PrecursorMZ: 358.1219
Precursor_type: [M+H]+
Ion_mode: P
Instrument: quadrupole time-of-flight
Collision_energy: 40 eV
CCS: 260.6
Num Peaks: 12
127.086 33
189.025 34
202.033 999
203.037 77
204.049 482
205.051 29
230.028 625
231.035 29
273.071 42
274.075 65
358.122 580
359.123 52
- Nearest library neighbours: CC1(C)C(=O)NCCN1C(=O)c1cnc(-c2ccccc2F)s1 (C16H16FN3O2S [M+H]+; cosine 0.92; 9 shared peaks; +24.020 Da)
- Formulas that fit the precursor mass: C18H19N3O3S (-0.2 ppm), C15H20FN3O4S (-3.4 ppm), C12H21F2N3O5S (-6.6 ppm), C12H17FN7O3P (+8.9 ppm); 84 CHNOPSFCl formulas within 10 ppm
- Deduce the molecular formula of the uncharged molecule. C18H19N3O3S
- Assign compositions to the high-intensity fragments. 273.071 C14H13N2O2S+; 230.028 C12H8NO2S+; 204.049 C11H10NOS+; 202.033 C11H8NOS+; 189.025 C10H7NOS+
- Structure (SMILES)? CC1(C)C(=O)NCCN1C(=O)c1cnc(-c2ccc3c(c2)CCO3)s1
- Any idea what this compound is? 4-[2-(2,3-dihydro-1-benzofuran-5-yl)-1,3-thiazole-5-carbonyl]-3,3-dimethylpiperazin-2-one
